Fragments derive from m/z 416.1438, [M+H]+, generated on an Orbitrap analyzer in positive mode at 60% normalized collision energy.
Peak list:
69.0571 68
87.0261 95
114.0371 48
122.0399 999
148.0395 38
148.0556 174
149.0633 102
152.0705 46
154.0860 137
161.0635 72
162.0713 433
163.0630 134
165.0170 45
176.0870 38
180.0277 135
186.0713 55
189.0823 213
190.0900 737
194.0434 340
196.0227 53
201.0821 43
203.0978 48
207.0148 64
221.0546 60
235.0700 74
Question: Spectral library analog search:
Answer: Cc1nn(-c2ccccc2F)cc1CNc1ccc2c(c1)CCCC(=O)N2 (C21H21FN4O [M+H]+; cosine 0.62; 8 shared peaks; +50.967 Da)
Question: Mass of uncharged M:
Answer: 415.1366
Question: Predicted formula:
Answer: C21H22FN3O3S
Question: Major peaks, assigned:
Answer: 189.0823 C11H10FN2+; 162.0713 C10H9FN+; 154.0860 C8H12NO2+; 148.0556 C9H7FN+; 122.0399 C7H5FN+
Question: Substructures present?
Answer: amide; methoxy; thioether; benzene ring; aryl fluoride
Question: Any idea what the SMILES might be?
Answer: COc1ccc(NC(=O)CSC2=NC(C)(C)N=C2c2cccc(F)c2)cc1OC
